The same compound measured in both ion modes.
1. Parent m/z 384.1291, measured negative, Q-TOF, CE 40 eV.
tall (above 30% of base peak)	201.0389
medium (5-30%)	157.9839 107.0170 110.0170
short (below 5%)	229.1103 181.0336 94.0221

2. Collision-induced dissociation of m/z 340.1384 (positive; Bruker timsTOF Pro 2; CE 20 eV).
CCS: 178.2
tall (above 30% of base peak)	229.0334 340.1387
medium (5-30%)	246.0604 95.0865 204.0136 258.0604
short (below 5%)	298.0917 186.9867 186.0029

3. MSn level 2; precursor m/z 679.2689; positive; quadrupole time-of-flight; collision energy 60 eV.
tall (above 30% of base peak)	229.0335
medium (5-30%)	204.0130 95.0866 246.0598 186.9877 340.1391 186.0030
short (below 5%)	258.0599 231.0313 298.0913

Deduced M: 339.1309 from 384.1291 as [M+HCOO]-, 339.1311 from 340.1384 as [M+H]+, 339.1308 from 679.2689 as [2M+H]+.
Give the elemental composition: C17H22FNO3S
MS2 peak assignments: from the [2M+H]+ precursor, 258.0599 C11H13FNO3S+, 246.0598 C10H13FNO3S+, 229.0335 C10H10FO3S+, 204.0130 C7H7FNO3S+, 95.0866 C7H11+
Annotation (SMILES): CC(C)S(=O)(=O)c1ccc(F)c(C(=O)NCC2CC=CCC2)c1
